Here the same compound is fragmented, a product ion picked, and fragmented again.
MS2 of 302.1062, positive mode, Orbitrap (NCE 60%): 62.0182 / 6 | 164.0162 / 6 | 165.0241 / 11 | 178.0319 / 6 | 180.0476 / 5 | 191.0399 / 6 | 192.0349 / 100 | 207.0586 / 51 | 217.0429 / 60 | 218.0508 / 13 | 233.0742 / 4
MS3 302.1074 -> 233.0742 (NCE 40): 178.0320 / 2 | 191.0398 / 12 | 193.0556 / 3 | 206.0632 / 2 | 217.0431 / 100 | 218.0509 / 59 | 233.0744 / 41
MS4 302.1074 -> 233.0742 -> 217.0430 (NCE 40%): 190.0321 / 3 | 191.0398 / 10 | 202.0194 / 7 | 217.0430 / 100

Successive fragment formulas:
C14H16N5OS+ -(C2H3N3)-> C12H13N2OS+ -(CH4)-> C11H9N2OS+
adduct	[M+H]+
formula	C14H15N5OS
smiles	COc1ccc(C)c2sc(N3CC(n4nccn4)C3)nc12
